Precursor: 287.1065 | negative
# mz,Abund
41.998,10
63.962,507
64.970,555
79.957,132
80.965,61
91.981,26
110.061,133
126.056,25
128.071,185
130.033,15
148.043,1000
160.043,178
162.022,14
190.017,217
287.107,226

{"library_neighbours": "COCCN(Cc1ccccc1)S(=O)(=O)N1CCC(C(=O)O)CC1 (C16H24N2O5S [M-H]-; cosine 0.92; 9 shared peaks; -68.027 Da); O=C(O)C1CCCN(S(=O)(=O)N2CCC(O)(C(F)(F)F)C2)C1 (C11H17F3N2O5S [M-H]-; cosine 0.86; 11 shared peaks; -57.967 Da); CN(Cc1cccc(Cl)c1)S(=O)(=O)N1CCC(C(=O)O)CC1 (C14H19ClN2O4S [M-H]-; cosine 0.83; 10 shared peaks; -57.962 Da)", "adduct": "[M-H]-", "formula": "C12H20N2O4S", "fragments": "148.043 C5H10NO2S-; 64.970 HO2S-; 63.962 O2S-", "smiles": "C=CCN(CC=C)S(=O)(=O)N1CCC(C(=O)O)CC1", "name": "1-[bis(prop-2-en-1-yl)sulfamoyl]piperidine-4-carboxylic acid", "instrument": "Orbitrap ID-X", "collision_energy": "NCE 30%"}
